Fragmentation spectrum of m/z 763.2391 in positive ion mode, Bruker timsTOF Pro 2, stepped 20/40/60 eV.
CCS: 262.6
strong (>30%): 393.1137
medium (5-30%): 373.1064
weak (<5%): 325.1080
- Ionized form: [2M+Na]+
- State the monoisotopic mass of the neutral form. 370.1241
- Which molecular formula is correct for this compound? C19H16F2N4O2
